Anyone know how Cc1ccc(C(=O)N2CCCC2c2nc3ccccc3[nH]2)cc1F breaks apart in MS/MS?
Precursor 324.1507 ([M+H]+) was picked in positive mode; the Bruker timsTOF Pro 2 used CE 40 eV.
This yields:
171.0925:100
137.0404:74 "C8H6FO+"
156.0687:17 "C10H8N2+"
109.0453:14 "C7H6F+"
119.0608:5 "C7H7N2+"
169.0773:3
